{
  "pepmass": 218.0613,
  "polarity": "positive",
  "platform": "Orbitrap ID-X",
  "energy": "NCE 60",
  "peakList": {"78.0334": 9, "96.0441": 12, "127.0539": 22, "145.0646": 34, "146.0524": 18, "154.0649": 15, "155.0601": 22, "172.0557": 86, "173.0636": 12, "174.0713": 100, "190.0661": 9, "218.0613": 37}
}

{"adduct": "[M+H]+", "formula": "C12H8FNO2", "name": "3-fluoro-4-(pyridin-4-yl)benzoic acid", "smiles": "O=C(O)c1ccc(-c2ccncc2)c(F)c1"}
